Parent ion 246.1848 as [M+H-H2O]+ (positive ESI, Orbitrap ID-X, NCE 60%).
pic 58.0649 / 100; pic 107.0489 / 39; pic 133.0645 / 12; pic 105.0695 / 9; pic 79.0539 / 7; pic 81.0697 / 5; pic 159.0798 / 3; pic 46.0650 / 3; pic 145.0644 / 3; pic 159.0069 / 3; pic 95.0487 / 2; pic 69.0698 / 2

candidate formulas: C16H25NO2 (-1.7 ppm), C9H22FN7O (+4.2 ppm), C9H25N7S (-4.3 ppm); 4 CHNOPSFCl formulas within 5 ppm
formula: C16H25NO2
fragments: 133.0645 C9H9O+, 107.0489 C7H7O+, 105.0695 C8H9+, 79.0539 C6H7+, 58.0649 C3H8N+
smiles: CN(C)CC(c1ccc(O)cc1)C1(O)CCCCC1
name: Desvenlafaxine
